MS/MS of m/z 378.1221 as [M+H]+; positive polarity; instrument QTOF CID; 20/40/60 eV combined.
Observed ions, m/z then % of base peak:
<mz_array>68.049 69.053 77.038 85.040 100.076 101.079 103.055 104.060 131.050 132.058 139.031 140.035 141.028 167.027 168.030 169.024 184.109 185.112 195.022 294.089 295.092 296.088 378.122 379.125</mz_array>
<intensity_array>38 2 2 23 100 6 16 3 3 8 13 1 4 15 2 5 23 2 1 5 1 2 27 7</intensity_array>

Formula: C18H20ClN3O4
Smiles: C1C(OC)CN(C(=O)C2COc3ccc(Cl)cc3C2)C1c1nnc(C)o1
